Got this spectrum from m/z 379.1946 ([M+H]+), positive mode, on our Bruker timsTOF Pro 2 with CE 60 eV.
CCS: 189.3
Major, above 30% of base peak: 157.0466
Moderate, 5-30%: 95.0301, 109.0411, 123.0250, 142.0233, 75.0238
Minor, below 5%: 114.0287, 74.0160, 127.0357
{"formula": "C19H24F2N4O2", "groups": "amide; methoxy; tertiary amine; benzene ring; piperidine; pyrazole; aryl fluoride", "smiles": "COc1c(F)cc(CN2CCC(CNC(=O)c3cnn(C)c3)CC2)cc1F"}
